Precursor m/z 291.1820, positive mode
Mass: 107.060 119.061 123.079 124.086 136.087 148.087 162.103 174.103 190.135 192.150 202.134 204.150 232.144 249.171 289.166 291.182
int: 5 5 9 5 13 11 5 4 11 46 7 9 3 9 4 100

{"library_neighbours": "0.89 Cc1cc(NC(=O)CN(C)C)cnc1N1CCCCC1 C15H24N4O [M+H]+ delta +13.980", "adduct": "[M+H]+", "formula": "C15H22N4O2", "fragments": "192.150 C11H18N3+; 148.087 C8H10N3+; 136.087 C7H10N3+", "smiles": "CC(=O)NCC(=O)Nc1cnc(N2CCCCC2)c(C)c1", "name": "2-acetamido-N-[5-methyl-6-(piperidin-1-yl)pyridin-3-yl]acetamide", "instrument": "Bruker timsTOF Pro 2", "collision_energy": "stepped 20/40/60 eV", "ccs": "174.2"}
